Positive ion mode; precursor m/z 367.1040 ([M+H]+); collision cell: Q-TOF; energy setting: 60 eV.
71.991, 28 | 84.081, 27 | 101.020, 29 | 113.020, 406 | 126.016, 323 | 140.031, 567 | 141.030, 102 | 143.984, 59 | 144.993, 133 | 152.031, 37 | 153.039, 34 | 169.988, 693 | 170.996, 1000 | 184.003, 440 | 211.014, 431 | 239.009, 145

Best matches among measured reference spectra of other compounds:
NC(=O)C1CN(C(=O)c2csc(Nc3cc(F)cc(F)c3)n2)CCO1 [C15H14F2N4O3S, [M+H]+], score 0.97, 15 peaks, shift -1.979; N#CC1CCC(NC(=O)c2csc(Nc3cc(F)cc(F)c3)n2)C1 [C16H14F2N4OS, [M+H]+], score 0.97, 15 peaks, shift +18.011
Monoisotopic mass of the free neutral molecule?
366.0962
Identify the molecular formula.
C16H16F2N4O2S
Formula, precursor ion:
C16H17F2N4O2S+
Write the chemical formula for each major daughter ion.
211.014 C9H5F2N2S+; 126.016 C6H2F2N+; 113.020 C6H3F2+
Can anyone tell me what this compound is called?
2-[(3,5-difluorophenyl)amino]-N-ethyl-N-(2-oxopyrrolidin-3-yl)-1,3-thiazole-4-carboxamide
Output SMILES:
CCN(C(=O)c1csc(Nc2cc(F)cc(F)c2)n1)C1CCNC1=O
